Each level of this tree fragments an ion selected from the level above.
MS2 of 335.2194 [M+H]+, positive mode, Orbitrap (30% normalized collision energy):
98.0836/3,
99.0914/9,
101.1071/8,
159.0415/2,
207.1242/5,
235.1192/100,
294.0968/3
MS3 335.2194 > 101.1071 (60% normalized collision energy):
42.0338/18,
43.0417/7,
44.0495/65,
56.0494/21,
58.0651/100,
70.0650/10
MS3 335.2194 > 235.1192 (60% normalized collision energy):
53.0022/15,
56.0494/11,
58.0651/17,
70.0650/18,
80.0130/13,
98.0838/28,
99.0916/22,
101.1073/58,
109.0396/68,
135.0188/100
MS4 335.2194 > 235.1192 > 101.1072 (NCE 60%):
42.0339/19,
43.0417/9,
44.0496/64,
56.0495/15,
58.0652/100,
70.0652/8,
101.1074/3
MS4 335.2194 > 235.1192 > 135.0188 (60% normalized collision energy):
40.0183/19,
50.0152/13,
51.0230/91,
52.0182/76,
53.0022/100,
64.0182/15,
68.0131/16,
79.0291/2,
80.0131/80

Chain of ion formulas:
C16H27N6O2+ -(C11H14N4O2)-> C5H13N2+
C16H27N6O2+ -(C5H12N2)-> C11H15N4O2+ -(C6H2N2O2)-> C5H13N2+
C16H27N6O2+ -(C5H12N2)-> C11H15N4O2+ -(C5H12N2)-> C6H3N2O2+
1. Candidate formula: C16H26N6O2
2. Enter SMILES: C1CN(C(=O)Cc2[nH]ncc2C(=O)N2CCN(C)CC2)CCN1C
